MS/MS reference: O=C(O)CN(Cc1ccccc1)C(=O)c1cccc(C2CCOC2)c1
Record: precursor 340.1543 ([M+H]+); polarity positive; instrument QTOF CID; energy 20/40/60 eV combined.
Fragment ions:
91.0547 (rel. 74) <C7H7+>; 115.0550 (rel. 4) <C9H7+>; 119.0497 (rel. 20) <C8H7O+>; 128.0629 (rel. 4) <C10H8+>; 145.0653 (rel. 3) <C10H9O+>; 147.0814 (rel. 5) <C10H11O+>; 175.0761 (rel. 100) <C11H11O2+>; 248.0922 (rel. 5) <C13H14NO4+>
CCS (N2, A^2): 181.1
